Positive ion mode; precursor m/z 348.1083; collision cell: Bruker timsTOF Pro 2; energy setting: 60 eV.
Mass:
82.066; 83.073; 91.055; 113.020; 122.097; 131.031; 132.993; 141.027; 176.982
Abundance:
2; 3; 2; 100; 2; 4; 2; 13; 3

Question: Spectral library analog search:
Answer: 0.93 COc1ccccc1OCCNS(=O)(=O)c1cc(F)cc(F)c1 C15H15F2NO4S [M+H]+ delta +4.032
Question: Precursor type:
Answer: [M+H]+
Question: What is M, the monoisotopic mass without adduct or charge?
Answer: 347.1003
Question: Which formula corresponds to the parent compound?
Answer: C15H19F2NO4S
Question: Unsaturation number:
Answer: 6
Question: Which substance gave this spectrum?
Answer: 3-[1-(3,5-difluorobenzenesulfonyl)pyrrolidin-2-yl]oxan-4-ol
Question: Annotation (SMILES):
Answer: O=S(=O)(c1cc(F)cc(F)c1)N1CCCC1C1COCCC1O
